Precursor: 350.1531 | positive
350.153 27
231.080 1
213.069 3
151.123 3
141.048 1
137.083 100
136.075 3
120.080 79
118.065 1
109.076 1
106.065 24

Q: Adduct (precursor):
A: [M+H]+
Q: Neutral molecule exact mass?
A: 349.1460
Q: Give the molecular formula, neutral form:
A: C17H23N3O3S
Q: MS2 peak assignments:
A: 137.083 C8H11NO+; 120.080 C8H10N+; 106.065 C7H8N+
Q: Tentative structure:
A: n1(C)cc(S(=O)(=O)N(CCO)c2ccccc2)c(C2CCCC2)n1
Q: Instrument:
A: Orbitrap ID-X
Q: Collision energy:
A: NCE 20%
